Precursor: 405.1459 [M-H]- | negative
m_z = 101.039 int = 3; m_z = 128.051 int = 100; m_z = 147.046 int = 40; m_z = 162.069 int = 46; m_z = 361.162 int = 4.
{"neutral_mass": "406.1529", "formula": "C23H22N2O5", "precursor_ion": "C23H21N2O5-", "fragments": "162.069 C10H10O2-; 147.046 C9H7O2-; 128.051 C9H6N-", "smiles": "COc1cc2c(cc1OC)C(CC(=O)O)N(C(=O)c1cncc3ccccc13)CC2", "instrument": "Bruker timsTOF Pro 2", "collision_energy": "40 eV", "ccs": "199.6"}
